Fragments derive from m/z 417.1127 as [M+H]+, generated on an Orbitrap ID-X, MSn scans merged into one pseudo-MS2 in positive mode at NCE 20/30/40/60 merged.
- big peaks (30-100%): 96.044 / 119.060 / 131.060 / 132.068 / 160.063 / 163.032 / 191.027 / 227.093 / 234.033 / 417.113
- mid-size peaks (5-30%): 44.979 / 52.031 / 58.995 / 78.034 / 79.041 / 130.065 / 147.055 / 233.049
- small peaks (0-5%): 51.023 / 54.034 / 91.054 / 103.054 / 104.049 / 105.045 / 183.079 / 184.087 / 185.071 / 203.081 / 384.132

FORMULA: C21H16N6O2S
SMILES: Cc1ccc(-c2cc3c(=O)[nH]nc(SCc4cc(=O)n5ccccc5n4)n3n2)cc1
